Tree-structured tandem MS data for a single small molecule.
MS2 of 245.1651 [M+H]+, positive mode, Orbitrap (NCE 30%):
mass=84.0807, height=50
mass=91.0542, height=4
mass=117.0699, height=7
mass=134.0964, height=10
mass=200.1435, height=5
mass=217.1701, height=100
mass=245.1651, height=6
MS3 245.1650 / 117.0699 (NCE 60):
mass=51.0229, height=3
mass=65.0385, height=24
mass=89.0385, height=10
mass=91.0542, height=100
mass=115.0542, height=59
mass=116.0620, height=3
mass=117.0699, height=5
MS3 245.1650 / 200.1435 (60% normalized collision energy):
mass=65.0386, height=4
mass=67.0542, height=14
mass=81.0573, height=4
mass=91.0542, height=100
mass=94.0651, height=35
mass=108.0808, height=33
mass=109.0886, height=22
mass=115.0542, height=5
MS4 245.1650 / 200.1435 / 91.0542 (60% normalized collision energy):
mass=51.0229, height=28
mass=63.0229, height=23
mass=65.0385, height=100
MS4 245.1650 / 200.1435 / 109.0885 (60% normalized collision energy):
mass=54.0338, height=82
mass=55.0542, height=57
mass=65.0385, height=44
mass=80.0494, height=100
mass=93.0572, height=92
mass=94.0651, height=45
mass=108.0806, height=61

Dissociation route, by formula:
C15H21N2O+, minus C6H12N2O gives C9H9+
C15H21N2O+, minus CH3NO gives C14H18N+, minus C7H11N gives C7H7+
C15H21N2O+, minus CH3NO gives C14H18N+, minus C7H7 gives C7H11N+
Based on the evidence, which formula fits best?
C15H20N2O
Ontology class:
Amino acids, peptides, and analogues
Suggested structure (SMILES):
O=C1NC(Cc2ccccc2)CN2CCCCC12
Library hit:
Verruculotoxin
